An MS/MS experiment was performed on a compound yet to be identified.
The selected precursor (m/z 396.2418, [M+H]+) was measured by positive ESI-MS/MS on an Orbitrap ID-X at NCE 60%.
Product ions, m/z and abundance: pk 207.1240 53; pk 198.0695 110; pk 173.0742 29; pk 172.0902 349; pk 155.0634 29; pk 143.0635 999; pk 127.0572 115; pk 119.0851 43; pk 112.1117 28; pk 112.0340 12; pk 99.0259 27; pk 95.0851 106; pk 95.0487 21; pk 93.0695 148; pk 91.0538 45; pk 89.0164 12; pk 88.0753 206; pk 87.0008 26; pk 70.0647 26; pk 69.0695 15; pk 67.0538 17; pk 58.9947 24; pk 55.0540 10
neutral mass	395.2355
fragments	172.0902 C7H14N3S+, 143.0635 C6H11N2S+, 88.0753 C4H10NO+
formula	C19H33N5O2S
smiles	CC(C)(C)c1nnc(CNC(=O)NCC2(N3CCOCC3)CCCCC2)s1
